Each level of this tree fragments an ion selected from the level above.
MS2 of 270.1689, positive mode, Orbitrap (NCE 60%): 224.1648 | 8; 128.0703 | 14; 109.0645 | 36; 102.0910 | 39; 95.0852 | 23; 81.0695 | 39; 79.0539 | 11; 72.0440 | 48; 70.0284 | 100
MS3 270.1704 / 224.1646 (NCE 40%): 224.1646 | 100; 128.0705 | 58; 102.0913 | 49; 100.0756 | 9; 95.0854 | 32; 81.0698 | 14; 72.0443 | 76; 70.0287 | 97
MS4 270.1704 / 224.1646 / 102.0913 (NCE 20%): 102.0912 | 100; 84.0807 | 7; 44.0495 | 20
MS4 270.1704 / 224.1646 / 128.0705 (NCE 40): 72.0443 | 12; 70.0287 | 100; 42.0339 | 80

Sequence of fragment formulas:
C14H24NO4+, minus CH2O2 gives C13H22NO2+, minus C8H10O gives C5H12NO+
C14H24NO4+, minus CH2O2 gives C13H22NO2+, minus C7H12 gives C6H10NO2+
1. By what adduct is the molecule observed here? [M+H]+
2. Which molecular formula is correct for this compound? C14H23NO4
3. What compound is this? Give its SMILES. CC1COCCN1C(=O)CC1(CC(=O)O)CCCC1
